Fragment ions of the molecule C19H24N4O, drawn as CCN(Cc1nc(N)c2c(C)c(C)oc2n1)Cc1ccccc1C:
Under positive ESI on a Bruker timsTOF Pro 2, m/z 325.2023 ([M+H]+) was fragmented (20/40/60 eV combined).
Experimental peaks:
# up to 5%
135.056 149.072 [C8H9N2O+] 178.098 [C9H12N3O+] 202.098 [C11H12N3O+] 221.140 [C11H17N4O+]
# 5 to 30%
77.039 [C6H5+] 79.055 [C6H7+] 103.055 [C8H7+] 176.083 [C9H10N3O+]
# over 30%
105.070 [C8H9+] 219.125 [C11H15N4O+] 325.203 [C19H25N4O+]
